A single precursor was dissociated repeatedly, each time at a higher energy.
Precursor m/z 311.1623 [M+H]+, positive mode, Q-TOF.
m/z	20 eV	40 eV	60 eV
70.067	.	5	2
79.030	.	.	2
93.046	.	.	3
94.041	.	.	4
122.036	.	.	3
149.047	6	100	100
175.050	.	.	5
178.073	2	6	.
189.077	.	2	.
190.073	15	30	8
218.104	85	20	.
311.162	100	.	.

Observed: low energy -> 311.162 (C16H19N6O+) base peak; high energy -> 149.047 (C6H5N4O+) base peak.
fragments	218.104 C10H12N5O+; 190.073 C8H8N5O+; 149.047 C6H5N4O+
formula	C16H18N6O
smiles	c1ccccc1NC1CCN(c2nc3c(cnn3C)c(=O)[nH]2)C1
